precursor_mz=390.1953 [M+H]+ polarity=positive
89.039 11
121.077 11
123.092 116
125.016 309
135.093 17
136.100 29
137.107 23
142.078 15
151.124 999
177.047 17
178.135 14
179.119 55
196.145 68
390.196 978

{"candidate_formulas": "C21H28ClN3O2 (+2.6 ppm), C16H25F6N3O (-5.5 ppm), C15H27N5O7 (-7.8 ppm); 76 CHNOPSFCl formulas within 10 ppm", "formula": "C21H28ClN3O2", "name": "N-{3-[(4-chlorophenyl)methyl]oxolan-3-yl}-2-(3,5-diethyl-1-methyl-1H-pyrazol-4-yl)acetamide", "smiles": "CCc1nn(C)c(CC)c1CC(=O)NC1(Cc2ccc(Cl)cc2)CCOC1", "instrument": "Bruker timsTOF Pro 2", "collision_energy": "stepped 20/40/60 eV", "ccs": "186.7"}
